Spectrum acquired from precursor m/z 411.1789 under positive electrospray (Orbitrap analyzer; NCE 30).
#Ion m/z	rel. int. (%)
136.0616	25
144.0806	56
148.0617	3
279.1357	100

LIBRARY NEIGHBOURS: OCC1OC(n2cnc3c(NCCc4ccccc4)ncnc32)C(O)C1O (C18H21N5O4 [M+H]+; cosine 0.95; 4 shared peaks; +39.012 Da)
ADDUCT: [M+H]+
FORMULA: C20H22N6O4
SMILES: n1(C2OC(CO)C(O)C2O)cnc2c(NCCc3c[nH]c4ccccc34)ncnc21
NAME: A2AR-agonist-1
